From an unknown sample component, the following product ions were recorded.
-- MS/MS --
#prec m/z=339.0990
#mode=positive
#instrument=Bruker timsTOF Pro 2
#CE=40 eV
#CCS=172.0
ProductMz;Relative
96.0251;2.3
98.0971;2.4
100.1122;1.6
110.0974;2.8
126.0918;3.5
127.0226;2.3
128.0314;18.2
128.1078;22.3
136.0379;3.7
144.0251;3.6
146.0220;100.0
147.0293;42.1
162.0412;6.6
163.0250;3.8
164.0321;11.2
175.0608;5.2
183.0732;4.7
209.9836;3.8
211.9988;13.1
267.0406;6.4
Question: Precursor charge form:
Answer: [M+H]+
Question: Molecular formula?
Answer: C13H17F3N2O3S
Question: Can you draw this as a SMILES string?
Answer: c1(C(F)(F)F)ccc(S(=O)(=O)N2CC(C)OCC2(C)C)cn1
